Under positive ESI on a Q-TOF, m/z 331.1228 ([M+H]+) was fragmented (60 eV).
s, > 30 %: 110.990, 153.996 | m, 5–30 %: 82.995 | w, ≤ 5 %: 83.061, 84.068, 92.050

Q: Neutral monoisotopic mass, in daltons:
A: 330.1150
Q: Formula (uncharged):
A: C16H18N4O2S
Q: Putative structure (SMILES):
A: N1(Cc2ccccn2)CCN(C(=O)c2ccc(C(N)=O)s2)CC1
